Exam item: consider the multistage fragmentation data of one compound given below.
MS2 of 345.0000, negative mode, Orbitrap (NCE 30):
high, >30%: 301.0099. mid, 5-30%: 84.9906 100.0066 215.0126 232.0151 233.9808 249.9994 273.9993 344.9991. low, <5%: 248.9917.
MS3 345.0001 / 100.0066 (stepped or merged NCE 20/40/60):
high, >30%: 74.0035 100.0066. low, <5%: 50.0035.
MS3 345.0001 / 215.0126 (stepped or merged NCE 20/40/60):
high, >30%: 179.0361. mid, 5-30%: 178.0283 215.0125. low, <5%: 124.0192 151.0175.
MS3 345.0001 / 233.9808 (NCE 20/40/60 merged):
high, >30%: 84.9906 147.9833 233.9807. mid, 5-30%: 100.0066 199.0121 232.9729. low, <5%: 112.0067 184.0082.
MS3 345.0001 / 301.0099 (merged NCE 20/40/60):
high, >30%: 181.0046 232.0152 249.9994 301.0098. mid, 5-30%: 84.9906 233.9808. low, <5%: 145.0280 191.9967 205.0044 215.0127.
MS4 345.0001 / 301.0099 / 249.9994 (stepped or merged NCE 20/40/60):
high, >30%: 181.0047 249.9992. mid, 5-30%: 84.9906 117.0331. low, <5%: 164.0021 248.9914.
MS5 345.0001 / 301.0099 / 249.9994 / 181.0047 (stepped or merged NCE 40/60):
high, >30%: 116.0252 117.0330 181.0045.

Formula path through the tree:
C12H5ClF3N4O3-, minus C2HF3O3 gives C10H4ClN4-
C12H5ClF3N4O3-, minus C4H3N2O2 gives C8H2ClF3N2O-
C12H5ClF3N4O3-, minus CO2 gives C11H5ClF3N4O-
1. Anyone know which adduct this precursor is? [M-H]-
2. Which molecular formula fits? C12H6ClF3N4O3
3. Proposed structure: O=C(O)c1cnn(-c2nc3cc(OC(F)(F)F)c(Cl)cc3[nH]2)c1
